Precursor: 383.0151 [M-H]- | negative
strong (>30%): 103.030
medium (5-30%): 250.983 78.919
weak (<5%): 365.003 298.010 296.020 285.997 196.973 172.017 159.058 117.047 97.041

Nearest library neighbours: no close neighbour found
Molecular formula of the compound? C17H13BrN4O2
Main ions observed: 250.983 C10H8BrN2O-, 103.030 C6H3N2-, 78.919 Br-
What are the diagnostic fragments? 78.919 = bromide
Groups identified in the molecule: amide, lactam, nitrile, benzene ring, pyridine, piperazine, aryl bromide
SMILES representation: C(=O)(c1ccc(C#N)cn1)N1CCNC(=O)C1c1ccc(Br)cc1
Instrument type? Bruker timsTOF Pro 2
Collision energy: 40 eV
Collision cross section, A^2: 175.8
